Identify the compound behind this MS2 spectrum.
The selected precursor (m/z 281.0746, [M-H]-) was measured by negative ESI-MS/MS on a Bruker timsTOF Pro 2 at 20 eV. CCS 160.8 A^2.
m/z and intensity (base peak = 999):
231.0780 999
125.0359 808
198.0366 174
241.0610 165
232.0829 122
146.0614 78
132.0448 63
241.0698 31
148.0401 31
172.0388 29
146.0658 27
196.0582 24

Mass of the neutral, [M-H]- basis: 281.0746 + 1.0073 = 282.0819 Da
The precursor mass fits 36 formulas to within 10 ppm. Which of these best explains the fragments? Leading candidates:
C13H12F2N2O3 +1.0 ppm, 94%
C8H13ClF2N6O +4.0 ppm, 85%
C7H13F2N6O2P +4.6 ppm, 94%
C11H12ClFN6 +8.1 ppm, 86%
C7H15ClN6O4 -8.7 ppm, 86%
Tied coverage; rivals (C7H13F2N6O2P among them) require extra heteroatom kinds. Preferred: C13H12F2N2O3, +1.0 ppm, RDBE 8.
Sub-formulas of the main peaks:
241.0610 C13H9N2O3-, loss of F2H2
231.0780 C12H11N2O3-, loss of CF2
148.0401 C8H6NO2-, loss of C5H5F2NO
132.0448 C8H6NO-, loss of C5H5F2NO2
125.0359 C5H5N2O2-, loss of C8H6F2O
Bond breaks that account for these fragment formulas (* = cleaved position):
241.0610 *C(*)Oc1ccccc1CNC(=O)c1cc(C)no1
231.0780 *Oc1ccccc1CNC(=O)c1cc(C)no1
148.0401 *Oc1ccccc1CNC(*)=O
132.0448 *C(=O)NCc1ccccc1*
Correct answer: Cc1cc(C(=O)NCc2ccccc2OC(F)F)on1 with formula C13H12F2N2O3
